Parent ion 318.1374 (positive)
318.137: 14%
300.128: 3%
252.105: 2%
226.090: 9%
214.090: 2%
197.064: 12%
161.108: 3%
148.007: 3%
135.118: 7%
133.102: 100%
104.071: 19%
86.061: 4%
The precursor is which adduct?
[M+H]+
Neutral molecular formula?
C14H23NO5S
Major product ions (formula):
226.090 C11H16NO2S+, 197.064 C10H13O2S+, 135.118 C10H15+, 133.102 C10H13+, 104.071 C4H10NO2+
What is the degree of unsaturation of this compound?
4
Structural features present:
alcohol, sulfonamide, benzene ring
Please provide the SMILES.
Cc1cc(C)c(C)c(S(=O)(=O)NCC(O)(CO)CO)c1C
MS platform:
Bruker timsTOF Pro 2
Energy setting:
20 eV
CCS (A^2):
172.0
